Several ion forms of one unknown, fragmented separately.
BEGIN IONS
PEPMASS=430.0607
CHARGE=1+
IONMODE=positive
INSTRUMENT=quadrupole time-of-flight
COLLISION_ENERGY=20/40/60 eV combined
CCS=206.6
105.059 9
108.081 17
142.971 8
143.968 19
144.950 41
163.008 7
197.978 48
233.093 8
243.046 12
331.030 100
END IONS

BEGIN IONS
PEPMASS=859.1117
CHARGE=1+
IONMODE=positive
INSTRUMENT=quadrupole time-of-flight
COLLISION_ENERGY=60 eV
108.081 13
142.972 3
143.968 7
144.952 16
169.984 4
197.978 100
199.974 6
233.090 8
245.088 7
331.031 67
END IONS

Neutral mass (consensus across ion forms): 429.0534 from 430.0607 as [M+H]+; 429.0522 from 859.1117 as [2M+H]+
Formula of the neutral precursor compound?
C18H15ClF3N3O2S
Which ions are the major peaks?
from the [M+H]+ precursor, 331.030 C16H12ClN2O2S+, 108.081 C7H10N+
Proposed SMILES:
Cc1ccc(C(=O)NCC(F)(F)F)cc1NCc1cnoc1-c1ccc(Cl)s1
Proposed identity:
3-({[5-(5-chlorothiophen-2-yl)-1,2-oxazol-4-yl]methyl}amino)-4-methyl-N-(2,2,2-trifluoroethyl)benzamide
